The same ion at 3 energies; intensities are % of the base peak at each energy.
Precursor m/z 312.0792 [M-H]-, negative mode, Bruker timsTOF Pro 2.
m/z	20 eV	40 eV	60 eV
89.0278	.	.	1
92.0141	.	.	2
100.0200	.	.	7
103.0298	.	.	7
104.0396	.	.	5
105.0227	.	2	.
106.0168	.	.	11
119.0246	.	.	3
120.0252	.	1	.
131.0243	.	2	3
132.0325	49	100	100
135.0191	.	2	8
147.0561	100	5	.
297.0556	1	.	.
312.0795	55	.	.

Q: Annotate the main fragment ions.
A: 132.0325 C7H4N2O-, 106.0168 C5H2N2O-
Q: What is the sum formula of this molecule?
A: C16H12FN3O3
Q: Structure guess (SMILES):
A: COc1ccc(NC(=O)c2cc(-c3cccc(F)c3)no2)cn1
